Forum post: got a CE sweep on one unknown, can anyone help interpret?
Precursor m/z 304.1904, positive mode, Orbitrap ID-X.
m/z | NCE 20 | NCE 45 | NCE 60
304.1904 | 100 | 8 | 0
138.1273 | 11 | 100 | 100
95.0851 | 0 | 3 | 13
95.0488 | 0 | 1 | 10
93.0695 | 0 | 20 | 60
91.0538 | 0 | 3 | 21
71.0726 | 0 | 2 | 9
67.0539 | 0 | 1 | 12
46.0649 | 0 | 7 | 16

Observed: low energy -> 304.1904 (C18H26NO3+) base peak; high energy -> 138.1273 (C9H16N+) base peak.
{"adduct": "[M]+", "formula": "C18H26NO3+", "smiles": "C[N+]1(C)C2CCC1CC(OC(=O)C(CO)c1ccccc1)C2", "name": "Methylatropine"}
